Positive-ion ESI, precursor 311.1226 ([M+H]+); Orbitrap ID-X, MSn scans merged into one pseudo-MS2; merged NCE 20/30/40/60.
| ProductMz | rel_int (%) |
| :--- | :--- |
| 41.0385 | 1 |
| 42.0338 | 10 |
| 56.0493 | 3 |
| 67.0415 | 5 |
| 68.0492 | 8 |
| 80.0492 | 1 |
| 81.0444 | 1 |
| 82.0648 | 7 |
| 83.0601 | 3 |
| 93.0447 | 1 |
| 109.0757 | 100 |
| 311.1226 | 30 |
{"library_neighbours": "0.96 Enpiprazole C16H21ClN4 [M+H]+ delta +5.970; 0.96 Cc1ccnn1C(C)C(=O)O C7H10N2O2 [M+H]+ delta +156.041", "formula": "C13H13F3N6", "fragments": "109.0757 C6H9N2+; 83.0601 C4H7N2+; 42.0338 C2H4N+", "smiles": "n1(C)cc(CCNc2nccn3nc(C(F)(F)F)cc23)cn1"}
